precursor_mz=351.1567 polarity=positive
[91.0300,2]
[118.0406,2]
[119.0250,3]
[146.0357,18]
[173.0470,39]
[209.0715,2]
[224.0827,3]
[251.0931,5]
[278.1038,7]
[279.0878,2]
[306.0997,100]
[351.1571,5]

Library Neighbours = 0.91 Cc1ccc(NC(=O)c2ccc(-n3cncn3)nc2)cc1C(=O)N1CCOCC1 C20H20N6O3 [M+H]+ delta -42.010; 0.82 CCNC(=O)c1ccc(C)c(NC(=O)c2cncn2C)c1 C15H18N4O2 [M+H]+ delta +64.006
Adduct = [M+H]+
Formula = C18H18N6O2
Precursor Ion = C18H19N6O2+
Neutral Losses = C2H7N (dimethylamine or ethylamine) to 306.0997
Rdbe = 13
Smiles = CCNC(=O)c1ccc(C)c(NC(=O)c2ccc(-n3cncn3)nc2)c1
Name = N-[5-(ethylcarbamoyl)-2-methylphenyl]-6-(1H-1,2,4-triazol-1-yl)pyridine-3-carboxamide
Instrument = Bruker timsTOF Pro 2
Collision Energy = 20/40/60 eV combined
Ccs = 193.2
